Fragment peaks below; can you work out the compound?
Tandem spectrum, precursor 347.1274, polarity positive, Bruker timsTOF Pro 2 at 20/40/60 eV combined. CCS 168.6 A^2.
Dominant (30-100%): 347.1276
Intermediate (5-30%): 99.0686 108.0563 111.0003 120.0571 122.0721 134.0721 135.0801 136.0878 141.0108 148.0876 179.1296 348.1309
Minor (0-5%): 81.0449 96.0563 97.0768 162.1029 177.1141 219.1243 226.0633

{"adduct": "[M+H]+", "formula": "C17H19ClN4O2", "smiles": "O=C(COc1cccc(Cl)c1)N1CCCN(c2cccnn2)CC1"}
